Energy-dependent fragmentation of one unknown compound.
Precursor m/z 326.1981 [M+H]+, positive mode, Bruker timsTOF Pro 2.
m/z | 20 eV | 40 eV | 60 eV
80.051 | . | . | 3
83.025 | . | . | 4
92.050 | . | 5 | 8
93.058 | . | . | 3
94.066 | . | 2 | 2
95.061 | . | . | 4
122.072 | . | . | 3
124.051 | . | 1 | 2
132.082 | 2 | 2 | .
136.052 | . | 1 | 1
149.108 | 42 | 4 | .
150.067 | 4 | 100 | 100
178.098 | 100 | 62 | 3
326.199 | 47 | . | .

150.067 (C7H8N3O+) becomes the base peak at high energy, while 178.098 (C9H12N3O+) holds that role at low energy.
Fragments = 178.098 C9H12N3O+; 150.067 C7H8N3O+; 149.108 C9H13N2+
Formula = C18H23N5O
Smiles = C1(N(Cc2cccnc2)C(=O)Nc2cc(C3CCC3)nn2C)CC1
Name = 3-(3-cyclobutyl-1-methyl-1H-pyrazol-5-yl)-1-cyclopropyl-1-[(pyridin-3-yl)methyl]urea
